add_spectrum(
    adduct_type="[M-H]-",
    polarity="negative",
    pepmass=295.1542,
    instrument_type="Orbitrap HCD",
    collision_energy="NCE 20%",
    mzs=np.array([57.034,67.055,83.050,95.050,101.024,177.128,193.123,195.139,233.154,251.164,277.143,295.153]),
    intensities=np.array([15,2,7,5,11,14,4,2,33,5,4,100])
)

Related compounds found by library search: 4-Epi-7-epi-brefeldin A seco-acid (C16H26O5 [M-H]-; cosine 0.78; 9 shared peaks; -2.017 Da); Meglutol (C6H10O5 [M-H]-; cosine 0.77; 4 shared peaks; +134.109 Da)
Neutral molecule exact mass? 296.1624
Which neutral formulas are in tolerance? C10H25N4O4P (+0.5 ppm), C17H25FOS (+1.6 ppm), C9H21FN6O4 (+2.2 ppm), C16H24O5 (-3.0 ppm), C12H20F4N4 (-3.2 ppm); 8 CHNOPSFCl formulas within 5 ppm
Which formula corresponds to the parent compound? C16H24O5
Peak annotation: 233.154 C15H21O2-, 177.128 C12H17O-, 101.024 C4H5O3-, 83.050 C5H7O-, 57.034 C3H5O-
Class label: Fatty Acyls / Fatty acids and conjugates
Suggested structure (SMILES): C1C(O)CC(C(O)C=CC(=O)O)C1C=CCCCC(C)=O
